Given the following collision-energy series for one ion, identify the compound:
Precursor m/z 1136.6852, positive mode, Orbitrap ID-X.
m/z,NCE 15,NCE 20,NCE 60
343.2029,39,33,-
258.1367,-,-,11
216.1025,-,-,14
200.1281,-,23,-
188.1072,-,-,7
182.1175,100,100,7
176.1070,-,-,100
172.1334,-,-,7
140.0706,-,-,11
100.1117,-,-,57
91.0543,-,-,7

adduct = [M+NH4]+
fragments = 176.1070 C11H14NO+
formula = C60H90N6O14
class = Peptidomimetics / Depsipeptides
smiles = O1CCN(c2ccc(CC3OC(=O)C(CC(C)C)N(C)C(=O)C(C)OC(=O)C(CC(C)C)N(C)C(=O)C(Cc4ccc(N5CCOCC5)cc4)OC(=O)C(CC(C)C)N(C)C(=O)C(C)OC(=O)C(CC(C)C)N(C)C3=O)cc2)CC1
name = Emodepside
